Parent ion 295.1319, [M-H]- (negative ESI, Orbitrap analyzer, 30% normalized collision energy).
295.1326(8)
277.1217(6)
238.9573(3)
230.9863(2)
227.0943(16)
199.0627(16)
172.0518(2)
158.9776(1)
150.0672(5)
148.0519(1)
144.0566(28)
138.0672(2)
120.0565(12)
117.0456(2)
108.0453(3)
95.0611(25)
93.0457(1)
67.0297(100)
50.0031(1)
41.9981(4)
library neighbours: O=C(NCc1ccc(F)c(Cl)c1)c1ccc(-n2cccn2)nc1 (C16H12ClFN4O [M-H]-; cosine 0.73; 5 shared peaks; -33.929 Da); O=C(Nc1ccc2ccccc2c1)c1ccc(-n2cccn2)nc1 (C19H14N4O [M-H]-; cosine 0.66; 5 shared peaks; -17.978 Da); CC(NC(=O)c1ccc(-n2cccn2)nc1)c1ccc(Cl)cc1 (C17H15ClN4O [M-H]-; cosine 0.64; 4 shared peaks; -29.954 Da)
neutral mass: 296.1386
candidate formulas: C12H25O6P (+1.0 ppm), C12H17FN6O2 (-1.8 ppm), C15H16N6O (+2.1 ppm), C11H21FN2O6 (+2.7 ppm), C14H21ClN4O (-4.1 ppm); 15 CHNOPSFCl formulas within 5 ppm
formula: C15H16N6O
fragments: 227.0943 C12H11N4O-; 199.0627 C10H7N4O-; 144.0566 C8H6N3-; 95.0611 C5H7N2-; 67.0297 C3H3N2-
smiles: CCc1cc(C(=O)NCc2cccnc2-n2ccnc2)n[nH]1
